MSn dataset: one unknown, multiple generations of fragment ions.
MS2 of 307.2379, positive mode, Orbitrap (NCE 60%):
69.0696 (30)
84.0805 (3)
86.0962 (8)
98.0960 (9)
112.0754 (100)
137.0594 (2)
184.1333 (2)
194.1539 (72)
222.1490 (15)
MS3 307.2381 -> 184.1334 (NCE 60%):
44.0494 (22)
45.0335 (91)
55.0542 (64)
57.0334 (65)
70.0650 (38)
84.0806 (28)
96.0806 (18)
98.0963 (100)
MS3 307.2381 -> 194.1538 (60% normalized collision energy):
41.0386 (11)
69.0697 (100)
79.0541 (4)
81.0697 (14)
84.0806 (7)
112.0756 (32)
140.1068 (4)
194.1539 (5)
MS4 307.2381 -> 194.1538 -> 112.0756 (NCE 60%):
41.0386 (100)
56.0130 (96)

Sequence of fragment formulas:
C18H31N2O2+ -(C6H11NO)-> C12H20NO+ -(C6H10)-> C6H10NO+
1. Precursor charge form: [M+H]+
2. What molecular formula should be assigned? C18H30N2O2
3. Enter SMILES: O=C(C1CCC(C(=O)N2CCCCC2)CC1)N1CCCCC1
